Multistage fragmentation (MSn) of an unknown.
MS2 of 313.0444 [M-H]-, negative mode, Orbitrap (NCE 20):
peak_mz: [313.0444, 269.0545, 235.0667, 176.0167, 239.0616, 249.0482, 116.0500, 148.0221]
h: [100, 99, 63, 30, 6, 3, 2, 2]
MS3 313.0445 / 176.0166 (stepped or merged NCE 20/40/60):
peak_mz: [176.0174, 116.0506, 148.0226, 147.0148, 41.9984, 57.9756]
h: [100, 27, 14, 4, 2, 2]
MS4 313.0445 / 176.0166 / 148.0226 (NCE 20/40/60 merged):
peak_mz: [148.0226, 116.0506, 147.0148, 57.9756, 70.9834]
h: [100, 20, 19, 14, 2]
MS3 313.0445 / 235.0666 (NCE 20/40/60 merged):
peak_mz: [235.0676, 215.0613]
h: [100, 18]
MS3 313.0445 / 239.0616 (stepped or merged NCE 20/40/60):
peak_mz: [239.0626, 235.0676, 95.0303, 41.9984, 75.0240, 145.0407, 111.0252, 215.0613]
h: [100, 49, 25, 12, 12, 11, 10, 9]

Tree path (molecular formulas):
C16H10FN2O2S-, minus C7H4FNO gives C9H6NOS-, minus CO gives C8H6NS-
C16H10FN2O2S-, minus CH2O2S gives C15H8FN2-
C16H10FN2O2S-, minus C2H2OS gives C14H8FN2O-
1. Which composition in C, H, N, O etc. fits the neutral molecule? C16H11FN2O2S
2. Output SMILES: O=C1CSC2(C(=O)Nc3ccccc32)N1c1cccc(F)c1
